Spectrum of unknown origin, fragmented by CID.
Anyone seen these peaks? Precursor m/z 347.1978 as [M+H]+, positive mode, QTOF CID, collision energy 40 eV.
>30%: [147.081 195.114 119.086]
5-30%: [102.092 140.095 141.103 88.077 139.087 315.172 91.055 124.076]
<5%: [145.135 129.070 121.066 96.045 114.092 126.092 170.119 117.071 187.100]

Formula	C19H26N2O4
Smiles	N1(CCOC)CCCN(C(=O)C2CCc3cc(C)ccc3O2)CC1=O
